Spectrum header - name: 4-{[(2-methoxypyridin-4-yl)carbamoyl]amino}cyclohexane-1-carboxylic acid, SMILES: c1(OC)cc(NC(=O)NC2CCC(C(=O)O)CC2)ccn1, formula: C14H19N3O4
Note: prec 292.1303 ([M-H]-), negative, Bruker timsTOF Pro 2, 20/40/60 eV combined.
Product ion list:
81.0223|7%
107.0248|5%
108.0335|65%
123.0559|100%
125.0603|8%
168.0667|28%
292.1307|22%
Collision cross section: 174.3
